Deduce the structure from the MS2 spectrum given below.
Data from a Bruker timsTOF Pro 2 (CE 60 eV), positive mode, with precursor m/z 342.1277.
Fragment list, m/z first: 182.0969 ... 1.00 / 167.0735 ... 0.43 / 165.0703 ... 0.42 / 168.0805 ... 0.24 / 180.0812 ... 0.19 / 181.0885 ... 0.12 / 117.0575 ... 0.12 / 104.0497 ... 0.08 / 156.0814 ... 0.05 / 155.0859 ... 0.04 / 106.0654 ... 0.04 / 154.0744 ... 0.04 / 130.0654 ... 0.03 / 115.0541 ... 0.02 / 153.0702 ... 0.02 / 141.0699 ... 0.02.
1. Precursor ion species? [M+H]+
2. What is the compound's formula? C18H19N3O2S
3. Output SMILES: Cc1nc(S(=O)(=O)N(C)c2ccccc2-c2ccccc2)cn1C
